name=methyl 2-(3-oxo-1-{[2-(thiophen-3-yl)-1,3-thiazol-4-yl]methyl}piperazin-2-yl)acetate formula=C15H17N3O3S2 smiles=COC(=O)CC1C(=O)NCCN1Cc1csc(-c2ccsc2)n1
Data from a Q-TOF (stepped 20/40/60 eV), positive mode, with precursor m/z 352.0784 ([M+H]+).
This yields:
msms <- data.frame(mz = c(70.995, 110.006, 152.983, 179.994, 181.992, 250.047, 278.042, 280.038, 292.058, 320.052, 324.084, 334.068, 352.079),
  relInt = c(164, 130, 32, 999, 114, 25, 338, 39, 38, 62, 32, 29, 205),
  ann = c(NA, "C5H4NS+", NA, "C8H6NS2+", NA, "C11H12N3S2+", "C12H12N3OS2+", NA, "C13H14N3OS2+", "C14H14N3O2S2+", "C14H18N3O2S2+", "C15H16N3O2S2+", "C15H18N3O3S2+"))
CCS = 176.9
